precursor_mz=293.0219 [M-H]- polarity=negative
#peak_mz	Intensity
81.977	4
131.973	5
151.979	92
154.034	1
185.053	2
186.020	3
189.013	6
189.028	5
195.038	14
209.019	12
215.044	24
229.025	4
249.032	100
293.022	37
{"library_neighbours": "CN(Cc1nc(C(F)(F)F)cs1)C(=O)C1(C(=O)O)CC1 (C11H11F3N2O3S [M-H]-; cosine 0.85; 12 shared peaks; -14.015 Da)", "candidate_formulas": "C13H11FN2OS2 (-1.7 ppm), C10H9F3N2O3S (+2.0 ppm), C16H10N2S2 (+2.2 ppm), C15H12ClFOS (+3.5 ppm), C7H17Cl2N2O4P (-3.8 ppm); 72 CHNOPSFCl formulas within 10 ppm", "formula": "C10H9F3N2O3S", "rdbe": "6", "smiles": "O=C(O)C1(C(=O)NCc2nc(C(F)(F)F)cs2)CC1", "instrument": "Bruker timsTOF Pro 2", "collision_energy": "20 eV", "ccs": "161.5"}
